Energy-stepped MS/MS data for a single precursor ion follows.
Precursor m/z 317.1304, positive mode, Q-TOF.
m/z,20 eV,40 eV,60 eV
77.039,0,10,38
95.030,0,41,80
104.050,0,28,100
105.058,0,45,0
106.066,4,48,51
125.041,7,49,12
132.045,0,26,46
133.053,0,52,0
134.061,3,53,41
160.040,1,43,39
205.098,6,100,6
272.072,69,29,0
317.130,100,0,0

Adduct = [M+H]+
Fragments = 272.072 C15H11FNO3+; 160.040 C9H6NO2+; 134.061 C8H8NO+; 125.041 C7H6FO+; 95.030 C6H4F+; 77.039 C6H5+
Formula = C17H17FN2O3
Smiles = c1c(F)cccc1OCC(=O)Nc1cccc(C(=O)NCC)c1
